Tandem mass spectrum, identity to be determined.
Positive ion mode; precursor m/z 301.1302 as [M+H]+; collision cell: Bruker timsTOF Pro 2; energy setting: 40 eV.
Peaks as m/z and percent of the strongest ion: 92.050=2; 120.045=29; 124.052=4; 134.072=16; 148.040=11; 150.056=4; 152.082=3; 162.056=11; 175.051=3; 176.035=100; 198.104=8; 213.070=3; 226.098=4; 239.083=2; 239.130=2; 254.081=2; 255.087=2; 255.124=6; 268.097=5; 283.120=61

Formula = C15H16N4O3
Groups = amide; benzene ring; pyrazole
Smiles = CCc1[nH]nc(NC(=O)c2cccc3c2oc(=O)n3C)c1C
